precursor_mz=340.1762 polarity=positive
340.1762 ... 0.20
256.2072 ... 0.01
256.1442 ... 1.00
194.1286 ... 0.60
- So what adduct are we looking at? [M+H]+
- Enter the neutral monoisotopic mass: 339.1695
- Suggest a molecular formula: C18H21N5O2
- Give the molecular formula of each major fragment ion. 256.1442 C15H18N3O+, 194.1286 C10H16N3O+
- Contained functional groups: tertiary amine; benzene ring; piperidine; pyrimidine
- Deduced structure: Cc1noc(CN2CCC(Cn3cnc4ccccc4c3=O)CC2)n1
- Which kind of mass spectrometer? Orbitrap ID-X
- Which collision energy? NCE 15%
